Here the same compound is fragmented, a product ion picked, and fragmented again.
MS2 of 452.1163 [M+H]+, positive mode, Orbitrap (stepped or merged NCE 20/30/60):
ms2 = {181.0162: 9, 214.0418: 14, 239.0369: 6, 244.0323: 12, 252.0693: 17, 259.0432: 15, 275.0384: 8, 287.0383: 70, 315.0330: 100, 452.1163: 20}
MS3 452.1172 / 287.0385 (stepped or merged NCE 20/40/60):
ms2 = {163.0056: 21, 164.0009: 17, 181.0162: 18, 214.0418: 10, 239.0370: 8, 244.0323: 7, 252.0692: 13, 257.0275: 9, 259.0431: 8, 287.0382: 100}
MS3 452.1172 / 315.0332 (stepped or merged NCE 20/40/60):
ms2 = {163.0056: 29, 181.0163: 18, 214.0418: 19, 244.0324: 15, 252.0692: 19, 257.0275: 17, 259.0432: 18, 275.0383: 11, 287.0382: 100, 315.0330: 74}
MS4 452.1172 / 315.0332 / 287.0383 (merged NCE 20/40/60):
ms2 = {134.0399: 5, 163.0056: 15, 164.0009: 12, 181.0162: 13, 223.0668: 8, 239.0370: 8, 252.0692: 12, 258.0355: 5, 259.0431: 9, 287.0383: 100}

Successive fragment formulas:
C24H20ClFN3O3+, minus C9H11NO2 gives C15H9ClFN2O+
C24H20ClFN3O3+, minus C8H11NO gives C16H9ClFN2O2+, minus CO gives C15H9ClFN2O+
1. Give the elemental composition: C24H19ClFN3O3
2. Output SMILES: CCOc1ccccc1NC(=O)Cn1c(=O)nc(-c2ccccc2F)c2cc(Cl)ccc21
